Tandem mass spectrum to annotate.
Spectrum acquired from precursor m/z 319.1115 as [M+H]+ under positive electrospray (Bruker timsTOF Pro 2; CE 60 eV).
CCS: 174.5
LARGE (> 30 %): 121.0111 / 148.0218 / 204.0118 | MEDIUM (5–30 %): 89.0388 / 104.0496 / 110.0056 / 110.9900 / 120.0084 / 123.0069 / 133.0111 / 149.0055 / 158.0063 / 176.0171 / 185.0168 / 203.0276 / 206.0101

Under [M+H]+, neutral M equals 319.1115 - 1.0073 = 318.1042 Da.
Within 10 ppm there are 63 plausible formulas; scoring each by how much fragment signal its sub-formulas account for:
C9H18N8OS2 -0.9 ppm, 84%
C16H18N2O3S +1.3 ppm, 98%
C11H19ClN6OS +4.0 ppm, 90%
C10H19N6O2PS +4.5 ppm, 72%
The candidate C16H18N2O3S wins on explained fragment intensity; error +1.3 ppm, RDBE 9.
Subformula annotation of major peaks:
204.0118 C10H6NO2S+, loss of C6H13NO
185.0168 C10H5N2S+, loss of C6H14O3
176.0171 C9H6NOS+, loss of C7H13NO2
148.0218 C8H6NS+, loss of C8H13NO3
120.0084 C6H2NO2+, loss of C10H17NOS
Likely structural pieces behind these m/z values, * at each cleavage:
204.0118 *C(=O)c1ccc(-c2cccs2)[nH]c1=O
176.0171 *c1ccc(-c2cccs2)[nH]c1=O
120.0084 *C(=O)c1ccc(*)[nH]c1=O
Result: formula C16H18N2O3S, SMILES O=C(NCC1CCCOC1)c1ccc(-c2cccs2)[nH]c1=O
